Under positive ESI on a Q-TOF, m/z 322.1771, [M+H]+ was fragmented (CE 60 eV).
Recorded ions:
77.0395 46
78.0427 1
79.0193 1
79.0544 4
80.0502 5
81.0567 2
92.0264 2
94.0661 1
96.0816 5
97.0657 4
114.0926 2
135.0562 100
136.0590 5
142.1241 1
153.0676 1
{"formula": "C16H23N3O4", "smiles": "CCOC1CC(NC(=O)c2cc(C3CC3)[nH]n2)(C(=O)O)C1(C)C", "name": "1-(5-cyclopropyl-1H-pyrazole-3-amido)-3-ethoxy-2,2-dimethylcyclobutane-1-carboxylic acid"}
